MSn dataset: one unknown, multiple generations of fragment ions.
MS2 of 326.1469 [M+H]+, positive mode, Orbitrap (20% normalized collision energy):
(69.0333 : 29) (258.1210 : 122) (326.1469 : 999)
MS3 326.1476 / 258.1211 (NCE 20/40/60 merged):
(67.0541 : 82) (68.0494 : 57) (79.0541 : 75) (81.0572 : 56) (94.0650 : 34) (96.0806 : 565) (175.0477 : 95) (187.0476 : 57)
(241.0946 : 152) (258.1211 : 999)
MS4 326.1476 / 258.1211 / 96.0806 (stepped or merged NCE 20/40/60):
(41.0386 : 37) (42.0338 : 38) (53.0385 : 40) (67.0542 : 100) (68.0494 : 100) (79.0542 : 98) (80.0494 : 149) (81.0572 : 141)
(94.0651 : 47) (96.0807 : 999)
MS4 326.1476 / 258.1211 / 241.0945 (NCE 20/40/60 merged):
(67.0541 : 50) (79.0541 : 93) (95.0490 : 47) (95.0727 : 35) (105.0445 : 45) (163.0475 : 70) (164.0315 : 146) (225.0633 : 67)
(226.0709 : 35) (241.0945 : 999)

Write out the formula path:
C16H19F3N3O+, minus C4H4O gives C12H15F3N3+, minus C6H5F3N2 gives C6H10N+
C16H19F3N3O+, minus C4H4O gives C12H15F3N3+, minus H3N gives C12H12F3N2+
Formula	C16H18F3N3O
Smiles	O=C(C1CC1)N1CCC2CN(c3ccc(C(F)(F)F)cn3)CC21
